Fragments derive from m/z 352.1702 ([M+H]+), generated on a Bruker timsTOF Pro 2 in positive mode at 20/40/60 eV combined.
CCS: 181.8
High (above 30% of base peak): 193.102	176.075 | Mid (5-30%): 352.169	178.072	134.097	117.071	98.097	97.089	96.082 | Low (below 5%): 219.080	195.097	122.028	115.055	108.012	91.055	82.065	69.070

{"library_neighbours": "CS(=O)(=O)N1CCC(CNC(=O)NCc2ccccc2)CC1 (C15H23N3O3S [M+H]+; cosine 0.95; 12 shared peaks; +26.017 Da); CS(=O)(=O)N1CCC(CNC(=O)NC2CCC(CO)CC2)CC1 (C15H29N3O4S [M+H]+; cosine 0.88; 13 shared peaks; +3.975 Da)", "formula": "C17H25N3O3S", "fragments": "176.075 C7H14NO2S+, 134.097 C9H12N+, 117.071 C9H9+, 98.097 C6H12N+, 97.089 C6H11N+", "diagnostic_ions": "91.055 = benzyl/tropylium", "smiles": "CS(=O)(=O)N1CCC(CNC(=O)NC2Cc3ccccc3C2)CC1"}
